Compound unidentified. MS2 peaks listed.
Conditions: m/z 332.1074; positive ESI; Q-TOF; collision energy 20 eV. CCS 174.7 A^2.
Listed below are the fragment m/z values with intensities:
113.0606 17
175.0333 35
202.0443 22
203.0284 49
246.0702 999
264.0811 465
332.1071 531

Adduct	[M+H]+
Fragments	264.0811 C12H14N3O2S+; 246.0702 C12H12N3OS+; 203.0284 C10H7N2OS+
Formula	C16H17N3O3S
Smiles	O=C(Cc1csc(-c2ccccn2)n1)NCCOC(=O)C1CC1
